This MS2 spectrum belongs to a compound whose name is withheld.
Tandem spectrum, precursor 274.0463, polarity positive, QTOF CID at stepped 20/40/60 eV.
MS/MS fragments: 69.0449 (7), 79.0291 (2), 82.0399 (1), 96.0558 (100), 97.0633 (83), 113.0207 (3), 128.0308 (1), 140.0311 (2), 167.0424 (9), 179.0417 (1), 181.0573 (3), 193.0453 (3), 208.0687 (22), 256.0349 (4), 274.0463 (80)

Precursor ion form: [M+H]+
Give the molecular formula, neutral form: C10H9F2N3O2S
Please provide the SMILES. Cn1ccc(NS(=O)(=O)c2ccc(F)c(F)c2)n1
Substance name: 3,4-difluoro-N-(1-methyl-1H-pyrazol-3-yl)benzene-1-sulfonamide
